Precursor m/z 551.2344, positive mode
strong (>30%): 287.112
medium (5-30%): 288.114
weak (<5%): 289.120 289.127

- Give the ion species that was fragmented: [2M+Na]+
- So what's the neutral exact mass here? 264.1222
- MolecularFormula: C12H16N4O3
- MS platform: Bruker timsTOF Pro 2
- Energy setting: 40 eV
- CCS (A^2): 244.6
